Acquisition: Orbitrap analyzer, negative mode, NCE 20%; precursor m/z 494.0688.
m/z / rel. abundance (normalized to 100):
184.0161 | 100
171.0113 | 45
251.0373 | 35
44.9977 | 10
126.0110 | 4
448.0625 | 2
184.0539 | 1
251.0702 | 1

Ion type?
[M+HCOO]-
So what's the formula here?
C21H20ClNO6S
Assign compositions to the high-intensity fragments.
251.0373 C12H11O4S-; 171.0113 C7H7O3S-
Structure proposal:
c1cc(Cl)ccc1OCC(=O)NCC(c1ccco1)S(=O)(=O)c1ccc(OC)cc1
